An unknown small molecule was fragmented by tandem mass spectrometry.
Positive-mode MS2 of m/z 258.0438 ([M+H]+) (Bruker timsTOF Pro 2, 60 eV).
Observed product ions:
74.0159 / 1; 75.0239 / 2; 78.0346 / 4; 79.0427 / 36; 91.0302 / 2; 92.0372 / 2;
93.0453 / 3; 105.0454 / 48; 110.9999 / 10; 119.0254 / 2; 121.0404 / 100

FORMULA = C13H8ClN3O
SMILES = Clc1ccc(-c2nc(-c3ccncc3)no2)cc1
